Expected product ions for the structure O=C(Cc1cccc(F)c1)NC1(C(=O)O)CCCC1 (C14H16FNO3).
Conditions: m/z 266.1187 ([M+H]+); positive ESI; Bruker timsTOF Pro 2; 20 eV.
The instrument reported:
mz | 84.081 | 130.087 | 220.113 | 109.045 | 266.120
Int. | 1.000 | 0.575 | 0.449 | 0.249 | 0.027
annotation | C5H10N+ | C6H12NO2+ | C13H15FNO+ | C7H6F+ | C14H17FNO3+
Collision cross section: 154.5
